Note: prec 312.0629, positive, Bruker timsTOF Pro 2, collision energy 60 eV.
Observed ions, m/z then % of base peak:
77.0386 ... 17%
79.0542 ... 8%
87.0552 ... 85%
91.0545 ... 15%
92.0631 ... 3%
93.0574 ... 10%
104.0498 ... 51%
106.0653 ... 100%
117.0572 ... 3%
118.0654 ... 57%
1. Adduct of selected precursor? [M+H]+
2. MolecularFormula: C10H12F3N3O3S
3. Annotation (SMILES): NC(=O)NCCNc1ccccc1S(=O)(=O)C(F)(F)F
